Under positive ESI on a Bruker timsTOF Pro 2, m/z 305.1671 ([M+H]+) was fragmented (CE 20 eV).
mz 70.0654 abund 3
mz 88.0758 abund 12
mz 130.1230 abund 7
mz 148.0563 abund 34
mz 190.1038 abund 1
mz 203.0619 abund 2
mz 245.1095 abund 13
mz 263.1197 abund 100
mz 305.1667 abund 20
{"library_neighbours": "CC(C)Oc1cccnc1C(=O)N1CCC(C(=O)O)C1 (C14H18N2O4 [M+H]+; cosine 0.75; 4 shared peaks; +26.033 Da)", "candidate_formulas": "C16H26ClFO2 (-2.3 ppm), C17H21FN2O2 (+3.7 ppm), C14H25ClF4 (+5.7 ppm); 27 CHNOPSFCl formulas within 10 ppm", "formula": "C17H21FN2O2", "fragments": "263.1197 C14H16FN2O2+; 245.1095 C14H14FN2O+; 148.0563 C9H7FN+; 130.1230 C7H16NO+; 88.0758 C4H10NO+", "smiles": "CC(C)OC1CC(NC(=O)Cc2c[nH]c3cc(F)ccc23)C1"}
